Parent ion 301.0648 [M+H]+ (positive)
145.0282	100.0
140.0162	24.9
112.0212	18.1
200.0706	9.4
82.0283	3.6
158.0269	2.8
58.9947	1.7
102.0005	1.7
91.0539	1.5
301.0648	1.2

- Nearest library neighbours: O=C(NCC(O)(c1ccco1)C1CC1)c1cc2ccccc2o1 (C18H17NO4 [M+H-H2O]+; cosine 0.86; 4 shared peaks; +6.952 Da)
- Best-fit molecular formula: C15H12N2O3S
- Give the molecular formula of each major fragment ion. 200.0706 C12H10NO2+; 145.0282 C9H5O2+; 140.0162 C6H6NOS+; 112.0212 C5H6NS+; 82.0283 C4H4NO+
- Propose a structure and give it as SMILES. O=C(c1cc2ccccc2o1)N1CC(Oc2nccs2)C1
- Instrument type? Orbitrap ID-X
- Which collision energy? NCE 30
